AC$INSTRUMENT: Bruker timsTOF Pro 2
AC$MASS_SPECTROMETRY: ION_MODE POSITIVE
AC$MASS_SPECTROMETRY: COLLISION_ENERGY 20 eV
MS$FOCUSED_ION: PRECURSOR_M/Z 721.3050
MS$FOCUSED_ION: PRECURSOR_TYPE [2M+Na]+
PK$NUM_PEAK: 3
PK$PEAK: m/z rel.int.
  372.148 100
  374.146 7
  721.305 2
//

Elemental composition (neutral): C16H23N5O2S. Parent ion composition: C32H46N10NaO4S2+.
